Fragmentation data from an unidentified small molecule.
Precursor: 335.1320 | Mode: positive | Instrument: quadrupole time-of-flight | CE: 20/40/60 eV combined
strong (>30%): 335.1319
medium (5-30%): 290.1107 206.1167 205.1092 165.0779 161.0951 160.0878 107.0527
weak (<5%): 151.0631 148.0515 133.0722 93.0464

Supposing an [M+H]+ ion, M works out to 335.1320 - 1.0073 = 334.1247 Da.
Accurate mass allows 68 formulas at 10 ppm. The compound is C16H16F2N4O2 (+1.8 ppm, 10 rings plus double bonds).
Sub-formulas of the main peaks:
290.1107 C15H14F2N3O+, loss of formamide (or NH3 + CO) (CH3NO)
161.0951 C11H13O+, loss of C5H4F2N4O
Bond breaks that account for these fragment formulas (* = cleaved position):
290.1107 *c1cncc(N2CCC(Oc3ccc(F)cc3F)CC2)n1
Confirmed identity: 6-[4-(2,4-difluorophenoxy)piperidin-1-yl]pyrazine-2-carboxamide, C16H16F2N4O2, NC(=O)c1cncc(N2CCC(Oc3ccc(F)cc3F)CC2)n1
